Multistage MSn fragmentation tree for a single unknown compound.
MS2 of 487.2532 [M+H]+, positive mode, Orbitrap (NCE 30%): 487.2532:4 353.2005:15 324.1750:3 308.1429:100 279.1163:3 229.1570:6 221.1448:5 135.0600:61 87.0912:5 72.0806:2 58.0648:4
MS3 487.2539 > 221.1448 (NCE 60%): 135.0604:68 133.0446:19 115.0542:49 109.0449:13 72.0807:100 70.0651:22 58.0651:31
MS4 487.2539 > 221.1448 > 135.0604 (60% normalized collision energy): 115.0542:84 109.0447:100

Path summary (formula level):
C26H36FN4O2S+ -(C13H18N2O2S)-> C13H18FN2+ -(C4H10N2)-> C9H8F+
Question: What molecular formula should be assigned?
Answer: C26H35FN4O2S
Question: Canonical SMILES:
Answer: c1cc(C2CN(C3CCc4cccc(F)c43)CC2N(C)C)ccc1N1CCN(S(C)(=O)=O)CC1
